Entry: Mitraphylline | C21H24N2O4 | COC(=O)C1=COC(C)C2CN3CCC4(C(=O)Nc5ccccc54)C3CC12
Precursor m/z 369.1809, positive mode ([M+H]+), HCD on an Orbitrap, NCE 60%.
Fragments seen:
160.0758 100 C10H10NO+
132.0807 26 C9H10N+
142.0651 12 C10H8N+
178.0867 9 C10H12NO2+
132.0444 8 C8H6NO+
124.0392 8
118.0650 6 C8H8N+
201.1027 6 C12H13N2O+
108.0806 5 C7H10N+
115.0541 4 C9H7+
117.0572 3 C8H7N+
158.0602 3 C10H8NO+
